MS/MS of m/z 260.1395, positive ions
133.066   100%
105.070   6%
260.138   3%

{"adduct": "[M+H]+", "formula": "C14H17N3O2", "fragments": "133.066 C9H9O+, 105.070 C8H9+", "smiles": "Cc1cc(C)cc(C(=O)NCC(C)c2ncon2)c1", "instrument": "Bruker timsTOF Pro 2", "collision_energy": "20 eV", "ccs": "161.8"}
